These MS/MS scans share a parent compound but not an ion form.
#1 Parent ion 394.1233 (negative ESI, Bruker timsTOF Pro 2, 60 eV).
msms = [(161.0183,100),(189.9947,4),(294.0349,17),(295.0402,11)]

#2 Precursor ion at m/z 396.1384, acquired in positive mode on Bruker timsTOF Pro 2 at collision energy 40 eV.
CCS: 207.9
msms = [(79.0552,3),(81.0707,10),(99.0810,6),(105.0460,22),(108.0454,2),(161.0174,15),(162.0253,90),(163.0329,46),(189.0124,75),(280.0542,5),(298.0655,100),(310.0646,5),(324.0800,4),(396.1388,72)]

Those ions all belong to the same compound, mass 395.1306 from 394.1233 as [M-H]-, 395.1311 from 396.1384 as [M+H]+.
1. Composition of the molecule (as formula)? C21H21N3O3S
2. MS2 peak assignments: from the [M-H]- precursor, 294.0349 C15H8N3O2S-; 161.0183 C8H5N2S-
3. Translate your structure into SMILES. O=C(Nc1ccc(OCC2CCOCC2)cc1)c1cnc(-c2ccncc2)s1
4. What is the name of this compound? N-{4-[(oxan-4-yl)methoxy]phenyl}-2-(pyridin-4-yl)-1,3-thiazole-5-carboxamide
